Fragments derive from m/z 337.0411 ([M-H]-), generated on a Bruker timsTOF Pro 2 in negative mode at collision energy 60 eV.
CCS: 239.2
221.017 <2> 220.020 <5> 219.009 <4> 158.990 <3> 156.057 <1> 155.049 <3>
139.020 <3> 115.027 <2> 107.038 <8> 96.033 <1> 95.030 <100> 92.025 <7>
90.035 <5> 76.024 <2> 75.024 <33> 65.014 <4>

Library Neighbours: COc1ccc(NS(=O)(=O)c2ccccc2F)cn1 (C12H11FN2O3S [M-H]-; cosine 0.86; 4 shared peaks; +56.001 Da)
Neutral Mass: 338.0485
Candidate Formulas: C13H11FN4O4S (-0.4 ppm), C9H14ClF3N2O6 (-2.6 ppm), C10H12F2N4O5S (-3.8 ppm), C18H8F2N2O3 (-5.7 ppm), C18H11ClN2O3 (+7.6 ppm); 120 CHNOPSFCl formulas within 10 ppm
Formula: C13H11FN4O4S
Fragments: 139.020 C7H4FO2-; 95.030 C6H4F-; 92.025 C4H2N3-; 75.024 C6H3-; 65.014 C3HN2-
Smiles: N#CCCn1ccc(NS(=O)(=O)c2ccc(C(=O)O)cc2F)n1
Name: 4-{[1-(2-cyanoethyl)-1H-pyrazol-3-yl]sulfamoyl}-3-fluorobenzoic acid
